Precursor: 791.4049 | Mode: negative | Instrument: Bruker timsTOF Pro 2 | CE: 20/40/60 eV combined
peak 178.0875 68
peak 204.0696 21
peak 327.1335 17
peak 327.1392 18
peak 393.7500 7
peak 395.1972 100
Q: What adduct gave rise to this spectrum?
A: [2M-H]-
Q: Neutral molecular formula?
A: C23H28N2O4
Q: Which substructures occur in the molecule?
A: phenol, urea, benzene ring, morpholine
Q: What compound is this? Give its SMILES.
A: O=C(NCc1ccccc1OC1CCCC1)N1CCOC(c2cccc(O)c2)C1
Q: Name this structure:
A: N-{[2-(cyclopentyloxy)phenyl]methyl}-2-(3-hydroxyphenyl)morpholine-4-carboxamide
